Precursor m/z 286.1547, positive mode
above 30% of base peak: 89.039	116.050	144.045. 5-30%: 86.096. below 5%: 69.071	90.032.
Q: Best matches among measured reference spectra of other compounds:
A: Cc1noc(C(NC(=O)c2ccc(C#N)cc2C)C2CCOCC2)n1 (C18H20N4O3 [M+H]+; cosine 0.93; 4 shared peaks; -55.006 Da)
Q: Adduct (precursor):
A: [M+H]+
Q: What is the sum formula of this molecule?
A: C16H19N3O2
Q: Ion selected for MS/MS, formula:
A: C16H20N3O2+
Q: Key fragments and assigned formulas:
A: 144.045 C9H6NO+, 116.050 C8H6N+, 86.096 C5H12N+
Q: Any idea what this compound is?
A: N-[2-oxo-2-(piperidin-1-yl)ethyl]indolizine-2-carboxamide
Q: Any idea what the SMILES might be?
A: O=C(NCC(=O)N1CCCCC1)c1cc2ccccn2c1
Q: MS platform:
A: Bruker timsTOF Pro 2
Q: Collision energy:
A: 60 eV
Q: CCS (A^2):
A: 169.8
